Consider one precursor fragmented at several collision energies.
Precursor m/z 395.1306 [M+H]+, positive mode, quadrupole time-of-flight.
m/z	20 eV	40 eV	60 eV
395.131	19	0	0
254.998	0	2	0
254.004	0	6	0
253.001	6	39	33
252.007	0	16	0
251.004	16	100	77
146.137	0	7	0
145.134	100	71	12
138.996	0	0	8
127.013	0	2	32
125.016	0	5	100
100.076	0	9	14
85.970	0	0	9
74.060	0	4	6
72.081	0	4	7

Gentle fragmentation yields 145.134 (C7H17N2O+) as the main ion, while stronger fragmentation makes 125.016 (C7H6Cl+) the main ion.
- What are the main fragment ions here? 251.004 C11H8ClN2OS+; 145.134 C7H17N2O+; 125.016 C7H6Cl+; 100.076 C5H10NO+
- Formula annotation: C18H23ClN4O2S
- SMILES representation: C1C(CN(C)C)OCCN1C(=O)Nc1ncc(Cc2ccccc2Cl)s1
